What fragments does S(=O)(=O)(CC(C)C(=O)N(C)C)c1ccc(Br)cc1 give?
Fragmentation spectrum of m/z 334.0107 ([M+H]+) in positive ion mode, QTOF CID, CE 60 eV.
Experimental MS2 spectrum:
major	96.0033 [C5H4S+],154.9494 [C6H4Br+],174.9215 [C5H4BrS+],202.9162 [C6H4BrOS+]
moderate	94.0400,107.0494,130.9504,158.9440
Ion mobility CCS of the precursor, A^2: 164.7
